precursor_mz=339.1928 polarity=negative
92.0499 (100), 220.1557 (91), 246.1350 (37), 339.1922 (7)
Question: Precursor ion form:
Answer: [M-H]-
Question: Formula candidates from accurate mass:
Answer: C10H28N8O3S (-1.3 ppm), C18H24N6O (-3.2 ppm), C20H27F3O (-3.9 ppm); 18 CHNOPSFCl formulas within 5 ppm
Question: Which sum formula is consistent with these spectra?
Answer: C18H24N6O
Question: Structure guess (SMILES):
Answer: Cc1nc(N2CCN(C)CC2)nc(C)c1NC(=O)Nc1ccccc1
Question: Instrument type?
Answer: Orbitrap ID-X
Question: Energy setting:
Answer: NCE 20
